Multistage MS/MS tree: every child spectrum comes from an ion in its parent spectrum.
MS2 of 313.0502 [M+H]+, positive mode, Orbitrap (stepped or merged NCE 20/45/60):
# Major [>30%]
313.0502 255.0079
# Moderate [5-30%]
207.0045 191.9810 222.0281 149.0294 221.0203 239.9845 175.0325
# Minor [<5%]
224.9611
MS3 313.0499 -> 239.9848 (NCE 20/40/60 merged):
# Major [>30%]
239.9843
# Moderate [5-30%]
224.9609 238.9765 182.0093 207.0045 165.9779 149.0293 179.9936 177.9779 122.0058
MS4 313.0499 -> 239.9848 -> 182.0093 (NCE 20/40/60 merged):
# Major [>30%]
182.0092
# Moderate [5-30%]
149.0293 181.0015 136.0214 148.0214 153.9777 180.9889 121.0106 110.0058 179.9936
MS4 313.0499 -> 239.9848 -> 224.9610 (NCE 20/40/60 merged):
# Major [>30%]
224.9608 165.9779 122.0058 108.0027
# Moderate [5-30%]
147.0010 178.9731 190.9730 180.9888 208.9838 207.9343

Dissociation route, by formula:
C13H17N2OS3+ -(C4H9O)-> C9H8N2S3+ -(CH3)-> C8H5N2S3+
Give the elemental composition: C13H16N2OS3
What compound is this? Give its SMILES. CSc1nc(SC)c2c3c(sc2n1)COC(C)(C)C3
